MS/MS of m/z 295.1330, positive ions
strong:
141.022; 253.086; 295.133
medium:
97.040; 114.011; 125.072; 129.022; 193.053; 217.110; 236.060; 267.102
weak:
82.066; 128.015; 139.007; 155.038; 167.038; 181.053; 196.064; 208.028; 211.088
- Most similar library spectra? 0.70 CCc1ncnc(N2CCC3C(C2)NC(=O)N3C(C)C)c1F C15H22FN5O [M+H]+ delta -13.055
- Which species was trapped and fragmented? [M+H]+
- Composition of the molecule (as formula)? C14H19ClN4O
- Any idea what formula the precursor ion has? C14H20ClN4O+
- Major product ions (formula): 253.086 C11H14ClN4O+, 236.060 C11H11ClN3O+, 193.053 C10H10ClN2+, 141.022 C6H6ClN2+, 129.022 C5H6ClN2+
- Translate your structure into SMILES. O=C1NC2CN(c3ccncc3Cl)CCC2N1C(C)C
- Instrument: Bruker timsTOF Pro 2
- CE: 40 eV
- CCS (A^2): 165.2
